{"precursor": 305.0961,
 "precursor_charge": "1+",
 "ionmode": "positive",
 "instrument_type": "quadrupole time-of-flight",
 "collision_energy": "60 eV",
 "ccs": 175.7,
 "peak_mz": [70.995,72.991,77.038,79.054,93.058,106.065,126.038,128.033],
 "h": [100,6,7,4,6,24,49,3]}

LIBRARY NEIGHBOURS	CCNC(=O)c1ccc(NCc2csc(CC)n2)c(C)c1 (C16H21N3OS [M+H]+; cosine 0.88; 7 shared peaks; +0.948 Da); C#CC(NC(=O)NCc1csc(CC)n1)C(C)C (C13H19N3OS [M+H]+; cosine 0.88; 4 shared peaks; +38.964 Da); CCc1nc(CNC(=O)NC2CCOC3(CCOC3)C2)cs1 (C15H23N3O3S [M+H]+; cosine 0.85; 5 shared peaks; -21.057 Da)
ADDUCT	[M+H]+
CANDIDATE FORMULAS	C15H16N2O3S (+2.2 ppm), C12H20ClF3OS (+4.2 ppm), C11H22ClFO4S (-7.6 ppm), C9H16ClF3N4O2 (-8.4 ppm); 59 CHNOPSFCl formulas within 10 ppm
FORMULA	C15H16N2O3S
GROUPS	carboxylic acid, amide, benzene ring, thiazole
SMILES	CCc1nc(CC(=O)Nc2ccc(C)c(C(=O)O)c2)cs1
